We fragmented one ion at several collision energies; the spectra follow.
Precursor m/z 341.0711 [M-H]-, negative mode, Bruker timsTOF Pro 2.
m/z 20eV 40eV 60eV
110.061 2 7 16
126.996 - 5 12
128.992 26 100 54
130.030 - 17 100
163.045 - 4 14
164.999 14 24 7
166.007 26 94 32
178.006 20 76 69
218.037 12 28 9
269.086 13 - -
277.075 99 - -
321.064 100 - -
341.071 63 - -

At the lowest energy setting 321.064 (C15H14ClN2O4-) is the base peak; at the highest, 130.030 (C8H4NO-) is.
- Key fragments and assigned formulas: 321.064 C15H14ClN2O4-, 277.075 C14H14ClN2O2-, 269.086 C13H15ClFN2O-, 218.037 C12H9ClNO-, 178.006 C9H5ClNO-, 166.007 C8H5ClNO-, 130.030 C8H4NO-, 128.992 C6H3ClF-
- What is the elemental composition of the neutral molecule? C15H16ClFN2O4
- Best-matching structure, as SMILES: c1cc(Cl)cc(C(=O)N2CC(C(=O)NC)CCC2C(=O)O)c1F
- Name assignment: (2S,5S)-1-(5-chloro-2-fluorobenzoyl)-5-(methylcarbamoyl)piperidine-2-carboxylic acid
